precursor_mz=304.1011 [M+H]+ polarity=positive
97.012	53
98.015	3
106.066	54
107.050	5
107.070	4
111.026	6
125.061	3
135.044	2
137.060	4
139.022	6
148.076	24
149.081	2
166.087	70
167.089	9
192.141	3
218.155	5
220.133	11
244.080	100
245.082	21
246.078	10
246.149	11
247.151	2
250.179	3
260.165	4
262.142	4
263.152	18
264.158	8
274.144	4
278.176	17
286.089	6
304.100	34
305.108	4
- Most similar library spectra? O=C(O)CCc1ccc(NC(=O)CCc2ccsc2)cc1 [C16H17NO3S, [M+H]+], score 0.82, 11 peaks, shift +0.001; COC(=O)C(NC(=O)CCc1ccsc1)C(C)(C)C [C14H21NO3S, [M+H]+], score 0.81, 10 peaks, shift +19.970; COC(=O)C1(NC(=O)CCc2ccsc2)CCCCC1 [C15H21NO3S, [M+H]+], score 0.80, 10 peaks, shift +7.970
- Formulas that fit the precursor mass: C16H17NO3S (+3.0 ppm), C17H10FN5 (+5.9 ppm), C13H15F2NO5 (+6.6 ppm); 45 CHNOPSFCl formulas within 10 ppm
- Top-ranked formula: C16H17NO3S
- Annotated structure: C(CC(=O)O)c1ccc(NC(=O)CCc2cccs2)cc1
- MS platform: Bruker timsTOF Pro 2
- CE: 20 eV
- CCS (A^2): 172.8
